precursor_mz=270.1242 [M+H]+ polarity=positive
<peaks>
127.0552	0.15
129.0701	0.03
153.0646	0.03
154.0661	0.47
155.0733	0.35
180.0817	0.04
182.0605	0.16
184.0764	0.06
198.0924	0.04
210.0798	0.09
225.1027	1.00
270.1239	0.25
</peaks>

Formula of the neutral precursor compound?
C15H15N3O2
Composition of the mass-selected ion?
C15H16N3O2+
Main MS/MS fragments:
225.1027 C14H13N2O+; 155.0733 C11H9N+; 154.0661 C11H8N+
Q: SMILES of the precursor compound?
CC(NC(=O)c1cncc(-c2ccccc2)c1)C(N)=O
Instrument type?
Bruker timsTOF Pro 2
CE:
stepped 20/40/60 eV
CCS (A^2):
169.8
